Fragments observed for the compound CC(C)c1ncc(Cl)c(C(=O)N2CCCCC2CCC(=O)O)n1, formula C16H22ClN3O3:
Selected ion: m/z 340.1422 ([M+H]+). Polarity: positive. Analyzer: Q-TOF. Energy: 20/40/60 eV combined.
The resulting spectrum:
85.980 (19)
95.086 (3) <C7H11+>
112.991 (61) <C4H2ClN2+>
123.081 (3) <C8H11O+>
138.092 (5) <C8H12NO+>
141.023 (3) <C6H6ClN2+>
142.030 (4)
155.038 (92) <C7H8ClN2+>
156.103 (2) <C8H14NO2+>
157.053 (16) <C7H10ClN2+>
183.033 (23) <C8H8ClN2O+>
201.043 (6)
278.142 (2) <C15H21ClN3+>
294.137 (2) <C15H21ClN3O+>
322.132 (100) <C16H21ClN3O2+>
340.143 (47) <C16H23ClN3O3+>
CCS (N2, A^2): 173.6
